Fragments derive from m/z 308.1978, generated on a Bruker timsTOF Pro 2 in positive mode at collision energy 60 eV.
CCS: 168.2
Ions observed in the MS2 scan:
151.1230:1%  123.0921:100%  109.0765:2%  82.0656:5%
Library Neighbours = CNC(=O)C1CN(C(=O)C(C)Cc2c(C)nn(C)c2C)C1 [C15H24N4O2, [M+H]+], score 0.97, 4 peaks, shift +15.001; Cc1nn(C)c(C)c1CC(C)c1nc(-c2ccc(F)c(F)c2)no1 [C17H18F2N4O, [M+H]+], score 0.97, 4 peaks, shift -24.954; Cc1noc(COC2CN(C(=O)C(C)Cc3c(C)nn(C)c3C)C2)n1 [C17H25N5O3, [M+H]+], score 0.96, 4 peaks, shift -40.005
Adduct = [M+H]+
Neutral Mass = 307.1896
Formula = C16H25N3O3
Fragments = 123.0921 C7H11N2+; 82.0656 C5H8N+
Smiles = Cc1nn(C)c(C)c1CC(C)C(=O)NC(C)(C(=O)O)C1CC1
